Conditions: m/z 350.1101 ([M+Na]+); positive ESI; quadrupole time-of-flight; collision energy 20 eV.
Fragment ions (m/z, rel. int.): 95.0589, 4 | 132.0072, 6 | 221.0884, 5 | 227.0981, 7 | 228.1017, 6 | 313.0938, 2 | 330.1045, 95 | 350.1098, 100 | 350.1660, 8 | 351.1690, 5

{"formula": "C15H16F3N3O2", "precursor_ion": "C15H16F3N3NaO2+", "fragments": "330.1045 C15H15F2N3NaO2+, 221.0884 C12H11F2N2+", "smiles": "CCCNc1ccc(C(F)(F)F)cc1NC(=O)Cc1ccon1"}
